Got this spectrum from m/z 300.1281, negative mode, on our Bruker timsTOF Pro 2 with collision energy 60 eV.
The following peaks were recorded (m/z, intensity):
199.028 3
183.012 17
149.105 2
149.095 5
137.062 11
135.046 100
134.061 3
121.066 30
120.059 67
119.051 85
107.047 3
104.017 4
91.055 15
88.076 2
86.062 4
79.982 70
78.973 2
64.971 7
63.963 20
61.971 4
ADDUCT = [M-H]-
FORMULA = C14H23NO4S
FRAGMENTS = 121.066 C8H9O-; 120.059 C8H8O-; 119.051 C8H7O-; 79.982 H2NO2S-; 63.963 O2S-
SMILES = CCOc1cc(S(=O)(=O)NC(CC)CO)c(C)cc1C
